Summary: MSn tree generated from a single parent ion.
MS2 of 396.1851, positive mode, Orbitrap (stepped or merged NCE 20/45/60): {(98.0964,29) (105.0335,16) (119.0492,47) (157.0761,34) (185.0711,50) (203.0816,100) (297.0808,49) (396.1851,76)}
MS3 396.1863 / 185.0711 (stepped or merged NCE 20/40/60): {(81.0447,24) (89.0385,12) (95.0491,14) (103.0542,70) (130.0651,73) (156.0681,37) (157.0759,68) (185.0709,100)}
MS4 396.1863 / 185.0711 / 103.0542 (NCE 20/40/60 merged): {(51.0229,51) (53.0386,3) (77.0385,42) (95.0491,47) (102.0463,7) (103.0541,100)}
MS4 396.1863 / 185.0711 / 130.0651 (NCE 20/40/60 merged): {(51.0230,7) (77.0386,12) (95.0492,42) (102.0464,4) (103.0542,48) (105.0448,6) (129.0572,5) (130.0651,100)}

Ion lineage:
C21H26N5OS+, minus C10H17N3S gives C11H9N2O+, minus C3H2N2O gives C8H7+
C21H26N5OS+, minus C10H17N3S gives C11H9N2O+, minus C2HNO gives C9H8N+
adduct: [M+H]+
formula: C21H25N5OS
smiles: CC1CCCN(Cc2csc(NC(=O)c3cccc(Cn4ccnc4)c3)n2)C1
